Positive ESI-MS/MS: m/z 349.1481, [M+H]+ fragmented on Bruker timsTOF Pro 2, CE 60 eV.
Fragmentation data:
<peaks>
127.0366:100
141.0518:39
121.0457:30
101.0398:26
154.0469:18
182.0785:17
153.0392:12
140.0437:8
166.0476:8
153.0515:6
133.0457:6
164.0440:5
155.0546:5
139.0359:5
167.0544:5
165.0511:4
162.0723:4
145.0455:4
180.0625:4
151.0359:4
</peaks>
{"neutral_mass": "348.1398", "precursor_ion": "C17H19F2N4O2+", "formula": "C17H18F2N4O2", "rdbe": "10", "smiles": "Fc1ccc(C2CN(C(=O)Cn3cc(C4CC4)nn3)CCO2)c(F)c1"}
